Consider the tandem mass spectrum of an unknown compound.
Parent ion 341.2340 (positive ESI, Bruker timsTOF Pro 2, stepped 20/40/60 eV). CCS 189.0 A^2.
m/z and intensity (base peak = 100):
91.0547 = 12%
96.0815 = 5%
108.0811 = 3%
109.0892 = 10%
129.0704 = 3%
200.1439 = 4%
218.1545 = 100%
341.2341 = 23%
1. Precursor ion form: [M+H]+
2. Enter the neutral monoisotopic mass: 340.2263
3. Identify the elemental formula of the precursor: C20H29N4O+
4. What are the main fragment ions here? 218.1545 C14H20NO+, 200.1439 C14H18N+, 129.0704 C10H9+, 109.0892 C7H11N+, 96.0815 C6H10N+, 91.0547 C7H7+
5. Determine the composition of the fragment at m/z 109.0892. C7H11N+
6. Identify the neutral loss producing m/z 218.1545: C6H9N3
7. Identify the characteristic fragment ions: 91.0547 = benzyl/tropylium
8. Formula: C20H28N4O
9. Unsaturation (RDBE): 9
10. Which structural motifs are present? alcohol; tertiary amine; benzene ring; piperidine
11. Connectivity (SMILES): OCC1(Cc2ccccc2)CCN(Cc2nnc3n2CCCC3)CC1
12. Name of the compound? [4-benzyl-1-({5H,6H,7H,8H-[1,2,4]triazolo[4,3-a]pyridin-3-yl}methyl)piperidin-4-yl]methanol
